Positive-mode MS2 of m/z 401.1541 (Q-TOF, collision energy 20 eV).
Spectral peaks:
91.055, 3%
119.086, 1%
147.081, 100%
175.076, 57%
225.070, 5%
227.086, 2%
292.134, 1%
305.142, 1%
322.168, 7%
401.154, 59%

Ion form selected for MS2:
[M+H]+
Which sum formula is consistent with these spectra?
C21H24N2O4S
Resolved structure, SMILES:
COc1cccc(C2(C(=O)N3CCN(S(C)(=O)=O)c4ccccc4C3)CC2)c1
